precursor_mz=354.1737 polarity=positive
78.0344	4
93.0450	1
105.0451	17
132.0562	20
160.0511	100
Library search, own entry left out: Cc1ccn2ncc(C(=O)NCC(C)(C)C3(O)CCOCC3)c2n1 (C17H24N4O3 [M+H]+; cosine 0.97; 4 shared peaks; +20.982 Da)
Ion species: [M+H]+
Formula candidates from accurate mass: C18H25ClFN3O (-1.7 ppm), C13H22F3N5O3 (-3.0 ppm), C19H20FN5O (+3.5 ppm), C13H25F2N5O2S (-9.3 ppm); 44 CHNOPSFCl formulas within 10 ppm
What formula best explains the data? C19H20FN5O
Write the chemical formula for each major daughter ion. 160.0511 C8H6N3O+, 105.0451 C6H5N2+
Elucidated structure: Cc1ccn2ncc(C(=O)N3CCC(Nc4ccccc4F)CC3)c2n1
Instrument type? Bruker timsTOF Pro 2
CE: 60 eV
